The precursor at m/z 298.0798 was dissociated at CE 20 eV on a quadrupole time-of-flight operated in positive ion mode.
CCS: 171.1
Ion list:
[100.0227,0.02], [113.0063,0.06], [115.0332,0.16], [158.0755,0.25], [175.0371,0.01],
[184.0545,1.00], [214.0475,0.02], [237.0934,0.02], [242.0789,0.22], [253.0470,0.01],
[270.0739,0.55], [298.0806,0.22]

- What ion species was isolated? [M+H]+
- Which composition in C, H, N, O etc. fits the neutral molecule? C11H15N5OS2
- Annotate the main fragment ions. 184.0545 C7H10N3OS+, 158.0755 C6H12N3S+, 115.0332 C4H7N2S+
- Resolved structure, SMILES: CCc1nnsc1C(=O)Nc1nnc(CC(C)C)s1
